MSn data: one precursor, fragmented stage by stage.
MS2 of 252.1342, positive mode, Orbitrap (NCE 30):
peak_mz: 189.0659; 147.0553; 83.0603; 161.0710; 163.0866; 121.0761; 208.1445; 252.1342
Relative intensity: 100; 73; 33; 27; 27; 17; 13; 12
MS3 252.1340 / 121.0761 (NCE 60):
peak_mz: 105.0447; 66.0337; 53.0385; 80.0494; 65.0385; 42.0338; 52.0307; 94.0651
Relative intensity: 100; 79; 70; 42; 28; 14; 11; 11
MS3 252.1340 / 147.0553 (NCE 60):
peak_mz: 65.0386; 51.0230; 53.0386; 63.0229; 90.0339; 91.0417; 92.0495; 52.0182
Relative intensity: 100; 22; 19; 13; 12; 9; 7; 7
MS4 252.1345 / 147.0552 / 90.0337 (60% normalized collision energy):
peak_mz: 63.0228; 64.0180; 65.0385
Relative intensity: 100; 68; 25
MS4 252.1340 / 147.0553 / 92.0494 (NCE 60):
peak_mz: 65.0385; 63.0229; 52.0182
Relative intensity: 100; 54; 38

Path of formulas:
C12H18N3O3+, minus C5H9NO3 gives C7H9N2+
C12H18N3O3+, minus C4H11NO2 gives C8H7N2O+, minus C2H3NO gives C6H4N+
C12H18N3O3+, minus C4H11NO2 gives C8H7N2O+, minus C2HNO gives C6H6N+
{"adduct": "[M+H]+", "formula": "C12H17N3O3", "smiles": "O=C(O)C1CCC(=O)N(CC)C1c1ccnn1C"}
